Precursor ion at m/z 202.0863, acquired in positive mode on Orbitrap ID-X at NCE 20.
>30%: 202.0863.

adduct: [M+H]+
neutral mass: 201.0790
formula: C12H11NO2
smiles: O=C(O)C(C)c1cnc2ccccc2c1
name: 2-(quinolin-3-yl)propanoic acid
